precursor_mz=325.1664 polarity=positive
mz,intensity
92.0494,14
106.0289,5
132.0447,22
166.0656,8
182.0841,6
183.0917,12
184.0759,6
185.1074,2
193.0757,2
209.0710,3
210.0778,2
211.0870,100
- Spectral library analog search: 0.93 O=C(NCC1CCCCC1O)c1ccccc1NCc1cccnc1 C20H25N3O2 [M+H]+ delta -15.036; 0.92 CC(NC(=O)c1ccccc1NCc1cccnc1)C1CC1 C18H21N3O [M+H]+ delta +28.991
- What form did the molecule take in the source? [M+H]+
- Possible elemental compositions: C15H29FO2S2 (-0.5 ppm), C18H20N4O2 (+1.5 ppm), C15H30ClO3P (-9.2 ppm); 35 CHNOPSFCl formulas within 10 ppm
- Neutral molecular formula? C18H20N4O2
- Fragmentation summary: 211.0870 C13H11N2O+; 132.0447 C8H6NO+; 92.0494 C6H6N+
- Putative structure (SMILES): CN1CCC(NC(=O)c2ccccc2NCc2cccnc2)C1=O
- Instrument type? Bruker timsTOF Pro 2
- Which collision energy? 40 eV
- CCS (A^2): 172.4
